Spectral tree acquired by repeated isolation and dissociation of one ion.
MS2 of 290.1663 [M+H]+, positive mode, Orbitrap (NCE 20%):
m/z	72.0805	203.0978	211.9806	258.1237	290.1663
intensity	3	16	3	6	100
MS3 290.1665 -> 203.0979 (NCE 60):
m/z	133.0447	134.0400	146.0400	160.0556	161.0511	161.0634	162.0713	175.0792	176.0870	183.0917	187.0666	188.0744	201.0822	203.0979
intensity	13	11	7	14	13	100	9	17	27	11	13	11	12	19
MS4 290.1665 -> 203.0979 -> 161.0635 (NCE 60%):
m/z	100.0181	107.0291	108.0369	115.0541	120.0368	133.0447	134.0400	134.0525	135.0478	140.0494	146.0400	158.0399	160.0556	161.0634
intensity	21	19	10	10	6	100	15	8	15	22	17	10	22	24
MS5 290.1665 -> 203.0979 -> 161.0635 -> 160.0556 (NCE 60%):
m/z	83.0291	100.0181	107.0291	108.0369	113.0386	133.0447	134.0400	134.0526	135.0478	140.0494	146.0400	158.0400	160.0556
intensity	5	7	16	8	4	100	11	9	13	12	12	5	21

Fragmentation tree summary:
C16H21FN3O+ -(C4H9NO)-> C12H12FN2+ -(C2H4N)-> C10H8FN+ -(H)-> C10H7FN+
Elemental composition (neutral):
C16H20FN3O
Top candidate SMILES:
CCN(C)C(=O)C(C)Nc1cc(C)nc2ccc(F)cc12
